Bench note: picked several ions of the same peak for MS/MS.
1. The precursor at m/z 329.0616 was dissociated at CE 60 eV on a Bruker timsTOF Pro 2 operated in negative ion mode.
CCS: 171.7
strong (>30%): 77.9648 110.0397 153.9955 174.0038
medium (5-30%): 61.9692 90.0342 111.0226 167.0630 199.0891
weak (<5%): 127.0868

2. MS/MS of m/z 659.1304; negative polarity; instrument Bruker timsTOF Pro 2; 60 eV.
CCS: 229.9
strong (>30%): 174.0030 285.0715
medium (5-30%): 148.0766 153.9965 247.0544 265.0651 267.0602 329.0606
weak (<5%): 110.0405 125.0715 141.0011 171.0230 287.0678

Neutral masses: 330.0689 from 329.0616 as [M-H]-, 330.0688 from 659.1304 as [2M-H]-.
1. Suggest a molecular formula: C13H15FN2O5S
2. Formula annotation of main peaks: from the [M-H]- precursor, 174.0038 C6H5FNO2S-, 127.0868 C6H11N2O-, 90.0342 C6H4N-, 77.9648 NO2S-, 61.9692 NOS-
3. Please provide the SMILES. NC(=O)C1CCC(NS(=O)(=O)c2ccc(C(=O)O)cc2F)C1
4. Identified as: rac-4-{[(1R,3S)-3-carbamoylcyclopentyl]sulfamoyl}-3-fluorobenzoic acid
